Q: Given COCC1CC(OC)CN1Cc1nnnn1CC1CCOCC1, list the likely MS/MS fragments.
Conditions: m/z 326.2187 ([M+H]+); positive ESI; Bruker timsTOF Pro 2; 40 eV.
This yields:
abundant [>30%]: m/z 158.118 [C8H16NO2+]
less abundant [5-30%]: m/z 86.061 [C4H8NO+] 94.066 [C6H8N+] 96.081 [C6H10N+]
low abundance [<5%]: m/z 97.065 [C6H9O+] 126.092 [C7H12NO+] 128.108 [C7H14NO+]
CCS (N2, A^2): 180.6
